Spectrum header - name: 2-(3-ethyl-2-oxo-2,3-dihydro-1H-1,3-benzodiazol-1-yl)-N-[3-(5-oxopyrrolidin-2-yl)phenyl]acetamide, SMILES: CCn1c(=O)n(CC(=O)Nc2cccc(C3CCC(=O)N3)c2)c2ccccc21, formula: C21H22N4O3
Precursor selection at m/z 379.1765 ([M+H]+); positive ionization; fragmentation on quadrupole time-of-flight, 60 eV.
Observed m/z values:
above 30% of base peak: [119.061 [C7H7N2+],147.056 [C8H7N2O+],175.087 [C10H11N2O+]]
5-30%: [92.050 [C6H6N+],147.092 [C9H11N2+]]
below 5%: [132.068 [C8H8N2+]]
CCS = 186.3
